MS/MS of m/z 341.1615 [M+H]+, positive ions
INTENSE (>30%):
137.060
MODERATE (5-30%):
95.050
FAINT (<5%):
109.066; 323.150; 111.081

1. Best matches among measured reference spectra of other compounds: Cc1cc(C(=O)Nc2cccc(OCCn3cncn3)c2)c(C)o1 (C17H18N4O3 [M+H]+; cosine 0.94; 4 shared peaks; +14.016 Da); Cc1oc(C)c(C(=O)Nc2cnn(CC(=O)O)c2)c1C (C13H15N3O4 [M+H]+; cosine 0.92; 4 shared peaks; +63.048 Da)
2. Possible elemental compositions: C9H22FN8O3P (+1.7 ppm), C18H20N4O3 (+2.0 ppm), C18H20F4N2 (-6.0 ppm); 50 CHNOPSFCl formulas within 10 ppm
3. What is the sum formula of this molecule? C18H20N4O3
4. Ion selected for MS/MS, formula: C18H21N4O3+
5. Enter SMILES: Cc1oc(C)c(C(=O)Nc2cccc(OCCn3cncn3)c2)c1C
6. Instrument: Bruker timsTOF Pro 2
7. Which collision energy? 40 eV
8. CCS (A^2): 179.6
